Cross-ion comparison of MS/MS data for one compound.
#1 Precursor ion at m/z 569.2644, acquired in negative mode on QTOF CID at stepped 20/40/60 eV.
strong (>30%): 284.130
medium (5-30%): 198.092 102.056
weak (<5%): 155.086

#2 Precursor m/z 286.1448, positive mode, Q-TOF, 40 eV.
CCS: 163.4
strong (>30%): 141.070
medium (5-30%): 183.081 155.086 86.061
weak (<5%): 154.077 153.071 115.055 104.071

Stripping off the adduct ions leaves 285.1358 from 569.2644 as [2M-H]-; 285.1375 from 286.1448 as [M+H]+.
Q: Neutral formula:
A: C17H19NO3
Q: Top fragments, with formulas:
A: from the [M+H]+ precursor, 183.081 C13H11O+; 155.086 C12H11+; 141.070 C11H9+; 86.061 C4H8NO+
Q: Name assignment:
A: 2-methyl-3-[3-(naphthalen-2-yl)propanamido]propanoic acid
Q: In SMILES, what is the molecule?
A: CC(CNC(=O)CCc1ccc2ccccc2c1)C(=O)O
